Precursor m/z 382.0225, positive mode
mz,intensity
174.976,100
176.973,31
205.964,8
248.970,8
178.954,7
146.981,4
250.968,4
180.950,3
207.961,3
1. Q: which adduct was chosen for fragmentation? [M+H]+
2. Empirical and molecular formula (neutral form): C16H10ClF2N3O2S
3. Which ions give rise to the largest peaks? 174.976 C7H2ClF2O+; 146.981 C6H2ClF2+
4. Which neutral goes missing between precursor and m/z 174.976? C9H9N3OS
5. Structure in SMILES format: c1(F)cc(Cl)c(C(=O)Nc2nc(-c3cccc(OC)c3)ns2)cc1F
6. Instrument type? Bruker timsTOF Pro 2
7. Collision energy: 40 eV
8. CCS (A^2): 182.7
